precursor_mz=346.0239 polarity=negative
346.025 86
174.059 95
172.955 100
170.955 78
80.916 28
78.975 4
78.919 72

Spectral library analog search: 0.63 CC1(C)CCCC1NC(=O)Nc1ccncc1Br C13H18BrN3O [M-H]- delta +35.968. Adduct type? [M-H]-. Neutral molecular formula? C12H18BrN3O2S. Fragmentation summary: 174.059 C7H12NO2S-; 170.955 C5H4BrN2-; 78.919 Br-. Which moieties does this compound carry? sulfonamide; pyridine; piperidine; aryl bromide. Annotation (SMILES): CS(=O)(=O)N1CCC(CNc2cncc(Br)c2)CC1. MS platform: Bruker timsTOF Pro 2. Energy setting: stepped 20/40/60 eV. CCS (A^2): 172.1.
